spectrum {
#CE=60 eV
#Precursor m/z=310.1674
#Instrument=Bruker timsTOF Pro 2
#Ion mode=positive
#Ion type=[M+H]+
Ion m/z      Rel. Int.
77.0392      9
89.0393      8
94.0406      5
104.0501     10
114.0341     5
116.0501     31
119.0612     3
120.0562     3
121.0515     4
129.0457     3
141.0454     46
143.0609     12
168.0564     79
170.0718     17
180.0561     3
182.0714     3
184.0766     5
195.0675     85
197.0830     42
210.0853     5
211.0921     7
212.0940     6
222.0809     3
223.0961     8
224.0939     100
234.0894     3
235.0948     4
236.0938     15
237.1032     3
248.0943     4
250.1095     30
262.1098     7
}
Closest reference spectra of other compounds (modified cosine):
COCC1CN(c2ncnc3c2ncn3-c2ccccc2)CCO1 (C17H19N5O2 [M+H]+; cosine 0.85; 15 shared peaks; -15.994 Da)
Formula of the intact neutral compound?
C17H19N5O
Fragment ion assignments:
250.1095 C14H12N5+; 236.0938 C13H10N5+; 224.0939 C12H10N5+; 197.0830 C11H9N4+; 195.0675 C11H7N4+
Top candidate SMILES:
COC1CCN(c2ncnc3c2ncn3-c2ccccc2)CC1
What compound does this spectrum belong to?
6-(4-methoxypiperidin-1-yl)-9-phenyl-9H-purine
